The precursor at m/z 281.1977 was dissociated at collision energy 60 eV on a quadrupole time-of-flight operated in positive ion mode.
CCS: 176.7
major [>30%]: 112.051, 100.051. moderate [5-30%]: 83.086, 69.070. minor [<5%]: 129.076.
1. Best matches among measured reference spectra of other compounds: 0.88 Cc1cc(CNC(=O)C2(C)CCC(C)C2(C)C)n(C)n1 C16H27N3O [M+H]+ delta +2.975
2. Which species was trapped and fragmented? [M+H]+
3. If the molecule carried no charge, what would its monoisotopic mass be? 280.1899
4. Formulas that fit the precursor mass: C14H24N4O2 (+1.8 ppm), C11H25FN4O3 (-2.3 ppm), C13H29ClN2O2 (-4.8 ppm), C9H25ClN8 (+4.8 ppm); 6 CHNOPSFCl formulas within 10 ppm
5. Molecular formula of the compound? C14H24N4O2
6. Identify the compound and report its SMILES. CC1CC(C(=O)NCc2n[nH]c(=O)n2C)CC(C)(C)C1
7. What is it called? 3,3,5-trimethyl-N-[(4-methyl-5-oxo-4,5-dihydro-1H-1,2,4-triazol-3-yl)methyl]cyclohexane-1-carboxamide
